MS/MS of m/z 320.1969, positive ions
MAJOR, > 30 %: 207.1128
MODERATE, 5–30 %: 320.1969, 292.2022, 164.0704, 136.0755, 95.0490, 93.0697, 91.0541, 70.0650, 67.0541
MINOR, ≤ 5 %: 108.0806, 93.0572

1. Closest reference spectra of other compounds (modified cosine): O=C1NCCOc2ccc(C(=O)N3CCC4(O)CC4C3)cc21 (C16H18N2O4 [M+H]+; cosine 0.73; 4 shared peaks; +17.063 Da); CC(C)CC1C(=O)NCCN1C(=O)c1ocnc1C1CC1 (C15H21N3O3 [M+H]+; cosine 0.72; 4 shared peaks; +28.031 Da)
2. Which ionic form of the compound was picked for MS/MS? [M+H]+
3. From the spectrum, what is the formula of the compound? C17H25N3O3
4. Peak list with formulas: 292.2022 C16H26N3O2+, 207.1128 C11H15N2O2+, 164.0704 C9H10NO2+, 93.0697 C7H9+, 67.0541 C5H7+
5. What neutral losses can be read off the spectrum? CO (carbon monoxide) to 292.2022
6. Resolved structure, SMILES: CC(C)CC1C(=O)NCCN1C(=O)c1cc(C(C)C)[nH]c(=O)c1
7. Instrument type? Orbitrap ID-X, MSn scans merged into one pseudo-MS2
8. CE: merged NCE 20/30/40/60
